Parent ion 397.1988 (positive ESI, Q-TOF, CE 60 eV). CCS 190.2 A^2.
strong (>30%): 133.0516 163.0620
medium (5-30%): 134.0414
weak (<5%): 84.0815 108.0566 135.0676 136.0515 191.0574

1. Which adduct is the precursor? [M+H]+
2. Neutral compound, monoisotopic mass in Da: 396.1910
3. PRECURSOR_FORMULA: C20H25N6O3+
4. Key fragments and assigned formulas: 163.0620 C7H7N4O+, 133.0516 C6H5N4+
5. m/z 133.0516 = C6H5N4+
6. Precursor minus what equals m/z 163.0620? C13H18N2O2
7. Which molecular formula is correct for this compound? C20H24N6O3
8. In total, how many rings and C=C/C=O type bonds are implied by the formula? 12
9. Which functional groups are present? amide; methoxy; aniline nitrogen; benzene ring; piperidine; pyrazole; pyrimidine
10. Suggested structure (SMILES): O(C)c1cccc(NC2CCN(C(=O)Cn3cnc4c(cnn4C)c3=O)CC2)c1
